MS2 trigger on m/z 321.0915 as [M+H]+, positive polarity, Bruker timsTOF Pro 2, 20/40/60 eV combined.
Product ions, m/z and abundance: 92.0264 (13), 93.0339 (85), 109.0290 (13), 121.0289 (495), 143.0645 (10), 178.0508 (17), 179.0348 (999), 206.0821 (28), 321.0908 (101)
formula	C15H16N2O4S
smiles	CCN(C(=O)c1ccc(OCC(=O)O)cc1)c1nc(C)cs1
